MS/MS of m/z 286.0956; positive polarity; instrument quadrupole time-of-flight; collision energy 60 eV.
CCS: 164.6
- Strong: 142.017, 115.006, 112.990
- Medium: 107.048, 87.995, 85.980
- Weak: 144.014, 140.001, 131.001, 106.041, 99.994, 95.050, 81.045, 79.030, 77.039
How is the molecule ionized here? [M+H]+. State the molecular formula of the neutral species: C12H16ClN3O3. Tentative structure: O=C(O)C(CNc1ncc(Cl)cn1)C1CCOCC1.
